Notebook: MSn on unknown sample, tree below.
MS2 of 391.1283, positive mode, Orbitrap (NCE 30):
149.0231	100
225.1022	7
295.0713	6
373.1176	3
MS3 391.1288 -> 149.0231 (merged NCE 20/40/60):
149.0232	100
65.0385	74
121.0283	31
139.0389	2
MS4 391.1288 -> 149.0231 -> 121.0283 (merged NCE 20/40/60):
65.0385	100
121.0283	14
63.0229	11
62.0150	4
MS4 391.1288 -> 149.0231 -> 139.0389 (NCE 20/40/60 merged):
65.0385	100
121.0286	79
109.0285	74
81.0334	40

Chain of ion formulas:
C22H19N2O5+ -(C14H14N2O2)-> C8H5O3+ -(CO)-> C7H5O2+
Adduct:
[M+H]+
What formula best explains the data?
C22H18N2O5
Annotated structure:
O=C(Nc1ccc2c(c1)N(C(=O)c1ccco1)CCC2)c1ccc2c(c1)OCO2
